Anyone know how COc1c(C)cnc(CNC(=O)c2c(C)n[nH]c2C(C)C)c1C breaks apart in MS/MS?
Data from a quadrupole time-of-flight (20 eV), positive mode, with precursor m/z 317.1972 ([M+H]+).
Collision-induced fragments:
0-5%: m/z 299.187 [C17H23N4O+]
5-30%: m/z 150.092 [C9H12NO+]
30-100%: m/z 151.087 [C8H11N2O+] 167.119 [C9H15N2O+] 317.197 [C17H25N4O2+]
Collision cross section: 181.2
